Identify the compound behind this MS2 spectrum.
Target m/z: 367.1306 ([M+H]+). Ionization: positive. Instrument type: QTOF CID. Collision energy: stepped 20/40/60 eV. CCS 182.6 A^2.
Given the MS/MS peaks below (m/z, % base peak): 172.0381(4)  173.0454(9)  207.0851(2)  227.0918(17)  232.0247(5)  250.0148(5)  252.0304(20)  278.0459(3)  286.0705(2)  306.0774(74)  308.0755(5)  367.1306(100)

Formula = C15H21F3N2O3S
Smiles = CS(=O)(=O)c1ccc(N2CCC(NCCO)CC2)c(C(F)(F)F)c1
